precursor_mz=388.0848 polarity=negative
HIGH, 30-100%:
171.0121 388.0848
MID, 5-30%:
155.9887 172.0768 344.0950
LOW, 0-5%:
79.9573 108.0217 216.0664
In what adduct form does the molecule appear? [M-H]-. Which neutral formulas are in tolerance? C13H20N5O5PS (-0.5 ppm), C12H16FN7O5S (+0.8 ppm), C14H13FN9O2P (+1.8 ppm), C19H19NO6S (-3.2 ppm), C15H21ClF4NO2P (-3.5 ppm); 72 CHNOPSFCl formulas within 5 ppm. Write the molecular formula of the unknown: C19H19NO6S. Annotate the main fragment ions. 344.0950 C18H18NO4S-, 172.0768 C11H10NO-, 171.0121 C7H7O3S-, 155.9887 C6H4O3S-. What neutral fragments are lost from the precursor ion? CO2 (carbon dioxide) to 344.0950. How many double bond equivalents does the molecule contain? 11. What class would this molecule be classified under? Indolyl carboxylic acids and derivatives. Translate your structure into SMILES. c1cc(OC)ccc1S(=O)(=O)n1cc(CCC(=O)O)c2cc(OC)ccc21. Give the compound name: Indeglitazar. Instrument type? Orbitrap ID-X. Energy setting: 20% (normalized).
